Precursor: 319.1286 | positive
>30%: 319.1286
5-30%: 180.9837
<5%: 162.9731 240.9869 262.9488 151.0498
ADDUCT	[M+H]+
CANDIDATE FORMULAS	C16H18N2O5 (-0.8 ppm), C11H19ClN6O3 (+1.9 ppm), C22H16F2 (-2.1 ppm), C11H18F4N2O4 (+3.3 ppm), C7H17F3N8OS (+4.7 ppm); 27 CHNOPSFCl formulas within 5 ppm
FORMULA	C16H18N2O5
SMILES	COc1ccc(NC(=O)c2cc(OC)c(OC)c(OC)c2)cn1
INSTRUMENT	Orbitrap ID-X
COLLISION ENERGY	NCE 20%
